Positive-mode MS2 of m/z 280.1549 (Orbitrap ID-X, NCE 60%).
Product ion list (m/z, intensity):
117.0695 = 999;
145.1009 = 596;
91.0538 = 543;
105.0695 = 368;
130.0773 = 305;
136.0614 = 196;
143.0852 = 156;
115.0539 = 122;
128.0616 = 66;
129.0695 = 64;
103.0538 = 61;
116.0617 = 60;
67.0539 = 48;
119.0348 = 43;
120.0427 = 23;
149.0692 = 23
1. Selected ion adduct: [M+H]+
2. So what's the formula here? C16H17N5
3. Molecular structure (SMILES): c1ccc2c(c1)CCCC2CNc1ncnc2[nH]ncc12
